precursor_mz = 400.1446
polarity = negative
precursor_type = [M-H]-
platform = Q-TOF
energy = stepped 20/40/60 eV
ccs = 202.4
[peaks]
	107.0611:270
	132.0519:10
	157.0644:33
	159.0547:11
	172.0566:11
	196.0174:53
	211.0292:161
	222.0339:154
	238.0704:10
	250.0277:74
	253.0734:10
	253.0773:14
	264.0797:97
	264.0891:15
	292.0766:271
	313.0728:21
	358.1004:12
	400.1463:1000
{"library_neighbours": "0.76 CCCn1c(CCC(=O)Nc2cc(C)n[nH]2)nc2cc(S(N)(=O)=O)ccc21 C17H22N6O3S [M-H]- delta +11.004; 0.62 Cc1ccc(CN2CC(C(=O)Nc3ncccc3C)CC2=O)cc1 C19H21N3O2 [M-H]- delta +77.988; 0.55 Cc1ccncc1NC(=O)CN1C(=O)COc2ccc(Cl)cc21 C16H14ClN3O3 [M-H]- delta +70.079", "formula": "C19H23N5O3S", "precursor_ion": "C19H22N5O3S-", "fragments": "292.0766 C13H14N3O3S-; 222.0339 C9H8N3O2S-; 107.0611 C6H7N2-", "smiles": "c1(CCC(=O)Nc2ccc(C)cn2)nc2cc(S(N)(=O)=O)ccc2n1CCC", "name": "N-(5-methylpyridin-2-yl)-3-(1-propyl-5-sulfamoyl-1H-1,3-benzodiazol-2-yl)propanamide"}
